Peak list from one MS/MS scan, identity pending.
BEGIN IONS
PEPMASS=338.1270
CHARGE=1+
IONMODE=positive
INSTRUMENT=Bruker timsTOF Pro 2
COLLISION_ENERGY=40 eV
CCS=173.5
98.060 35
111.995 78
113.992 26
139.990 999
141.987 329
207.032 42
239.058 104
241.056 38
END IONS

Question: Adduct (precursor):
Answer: [M+H]+
Question: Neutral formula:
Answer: C16H20ClN3O3
Question: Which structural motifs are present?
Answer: amide; methoxy; pyridine; pyrrolidine; aryl chloride
Question: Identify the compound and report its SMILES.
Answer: COC1CC(C(=O)N2CCCC2)N(C(=O)c2ccncc2Cl)C1
